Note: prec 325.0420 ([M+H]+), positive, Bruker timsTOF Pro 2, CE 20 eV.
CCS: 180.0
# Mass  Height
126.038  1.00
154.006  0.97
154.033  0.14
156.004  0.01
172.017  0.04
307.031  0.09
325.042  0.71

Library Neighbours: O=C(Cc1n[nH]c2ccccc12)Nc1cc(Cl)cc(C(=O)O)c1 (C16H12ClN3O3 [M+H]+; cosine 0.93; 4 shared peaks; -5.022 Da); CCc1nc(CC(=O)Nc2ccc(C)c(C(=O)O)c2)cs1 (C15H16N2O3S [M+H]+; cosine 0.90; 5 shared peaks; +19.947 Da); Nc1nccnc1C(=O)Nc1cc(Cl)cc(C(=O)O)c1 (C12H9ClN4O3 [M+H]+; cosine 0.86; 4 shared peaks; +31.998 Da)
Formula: C14H13ClN2O3S
Smiles: CCc1nc(CC(=O)Nc2ccc(C(=O)O)c(Cl)c2)cs1
